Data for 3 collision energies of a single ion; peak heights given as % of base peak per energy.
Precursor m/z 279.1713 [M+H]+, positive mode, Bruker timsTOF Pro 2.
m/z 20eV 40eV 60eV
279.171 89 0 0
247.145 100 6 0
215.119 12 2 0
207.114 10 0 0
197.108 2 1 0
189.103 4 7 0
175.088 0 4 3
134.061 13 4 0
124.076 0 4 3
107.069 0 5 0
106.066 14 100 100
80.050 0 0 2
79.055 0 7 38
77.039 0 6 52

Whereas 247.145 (C14H19N2O2+) is the most intense fragment under gentle conditions, 106.066 (C7H8N+) prevails under harsh ones.
{"fragments": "247.145 C14H19N2O2+, 215.119 C13H15N2O+, 207.114 C11H15N2O2+, 134.061 C8H8NO+, 106.066 C7H8N+, 79.055 C6H7+, 77.039 C6H5+", "formula": "C15H22N2O3", "smiles": "CCc1ccnc(C(=O)N2CC(OC)CC2COC)c1"}
